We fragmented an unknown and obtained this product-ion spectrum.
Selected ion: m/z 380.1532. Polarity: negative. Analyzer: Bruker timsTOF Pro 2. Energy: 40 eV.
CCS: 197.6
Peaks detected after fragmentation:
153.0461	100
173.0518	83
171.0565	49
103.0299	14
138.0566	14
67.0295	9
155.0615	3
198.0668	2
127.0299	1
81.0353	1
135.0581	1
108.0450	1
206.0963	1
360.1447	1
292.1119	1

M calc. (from [M-H]-): 380.1532 + 1.0073 = 381.1605 Da
Taking C20H20FN5O2 from the 80 candidates at 10 ppm (+1.0 ppm error, RDBE 13).
Reading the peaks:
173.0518 C10H6FN2-, loss of C10H13N3O2
171.0565 C10H7N2O-, loss of C10H12FN3O
155.0615 C10H7N2-, loss of C10H12FN3O2
153.0461 C10H5N2-, loss of C10H14FN3O2
138.0566 C7H8NO2-, loss of C13H11FN4
67.0295 C3H3N2-, loss of C17H16FN3O2
Parts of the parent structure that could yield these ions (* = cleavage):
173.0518 *c1ccc(-c2cncnc2)cc1F
155.0615 *c1ccc(-c2cncnc2)cc1*
153.0461 *c1ccc(-c2cncnc2)cc1*
138.0566 *CC1CC(O)C(NC(*)=O)C1
Our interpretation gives rac-2-fluoro-N-[(1R,2R)-2-hydroxy-4-[(1H-pyrazol-1-yl)methyl]cyclopentyl]-4-(pyrimidin-5-yl)benzamide (C20H20FN5O2): O=C(NC1CC(Cn2cccn2)CC1O)c1ccc(-c2cncnc2)cc1F
Note: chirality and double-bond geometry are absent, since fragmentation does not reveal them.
